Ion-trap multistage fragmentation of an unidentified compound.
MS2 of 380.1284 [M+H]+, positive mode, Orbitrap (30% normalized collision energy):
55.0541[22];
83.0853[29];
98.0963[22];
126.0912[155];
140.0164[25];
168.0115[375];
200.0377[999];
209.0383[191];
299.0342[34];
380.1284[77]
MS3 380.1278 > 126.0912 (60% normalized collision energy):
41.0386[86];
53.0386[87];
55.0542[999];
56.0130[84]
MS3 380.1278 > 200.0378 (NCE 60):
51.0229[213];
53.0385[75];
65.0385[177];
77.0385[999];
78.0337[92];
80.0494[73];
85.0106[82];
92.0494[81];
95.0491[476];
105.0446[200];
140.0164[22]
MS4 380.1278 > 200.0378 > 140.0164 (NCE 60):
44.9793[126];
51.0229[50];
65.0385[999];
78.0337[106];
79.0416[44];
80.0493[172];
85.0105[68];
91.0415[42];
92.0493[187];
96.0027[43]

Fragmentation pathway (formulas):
C17H22N3O5S+ -(C10H10N2O4S)-> C7H12NO+
C17H22N3O5S+ -(C9H12N2O2)-> C8H10NO3S+ -(C2H4O2)-> C6H6NOS+
Which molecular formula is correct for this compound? C17H21N3O5S. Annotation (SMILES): c1cccc2c1S(=O)(=O)C(C(=O)N1CCCCCC1)=NN2CC(=O)OC. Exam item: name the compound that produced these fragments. METHYL [3-(1-AZEPANYLCARBONYL)-4,4-DIOXIDO-1H-4,1,2-BENZOTHIADIAZIN-1-YL]ACETATE.
